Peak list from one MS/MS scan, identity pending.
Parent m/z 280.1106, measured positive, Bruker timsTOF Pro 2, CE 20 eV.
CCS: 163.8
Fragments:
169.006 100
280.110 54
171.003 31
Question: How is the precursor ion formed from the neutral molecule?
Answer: [M+H-H2O]+
Question: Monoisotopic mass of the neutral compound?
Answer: 297.1132
Question: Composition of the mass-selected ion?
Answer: C15H19ClNO2+
Question: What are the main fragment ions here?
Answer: 169.006 C8H6ClO2+
Question: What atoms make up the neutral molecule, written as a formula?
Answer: C15H20ClNO3
Question: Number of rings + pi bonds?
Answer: 6
Question: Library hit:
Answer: 2-[1-(4-chloro-3-methoxybenzoyl)pyrrolidin-2-yl]propan-2-ol
Question: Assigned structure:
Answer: COc1cc(C(=O)N2CCCC2C(C)(C)O)ccc1Cl
